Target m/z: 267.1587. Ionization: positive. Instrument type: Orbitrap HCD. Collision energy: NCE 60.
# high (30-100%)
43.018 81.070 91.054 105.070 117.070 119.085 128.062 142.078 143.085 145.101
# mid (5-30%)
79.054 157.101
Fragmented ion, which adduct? [M+H]+. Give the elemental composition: C15H22O4. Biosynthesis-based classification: Terpenoids > Sesquiterpenoids > Guaiane sesquiterpenoids. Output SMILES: CC1=C2CC3C(CCC3(C)O)C(C)(O)CC2OC1=O. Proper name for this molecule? Zedoalactone c. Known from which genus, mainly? Curcuma.
